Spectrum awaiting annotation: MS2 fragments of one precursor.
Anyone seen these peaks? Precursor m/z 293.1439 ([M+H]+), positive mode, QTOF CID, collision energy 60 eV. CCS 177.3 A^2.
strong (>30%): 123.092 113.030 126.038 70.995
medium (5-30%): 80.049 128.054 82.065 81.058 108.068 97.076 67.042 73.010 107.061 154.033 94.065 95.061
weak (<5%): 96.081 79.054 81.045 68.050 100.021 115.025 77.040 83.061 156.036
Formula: C14H20N4OS
Smiles: CCc1nc(C)c(C(=O)NC(C)c2cnn(C)c2C)s1
Name: N-[1-(1,5-dimethyl-1H-pyrazol-4-yl)ethyl]-2-ethyl-4-methyl-1,3-thiazole-5-carboxamide
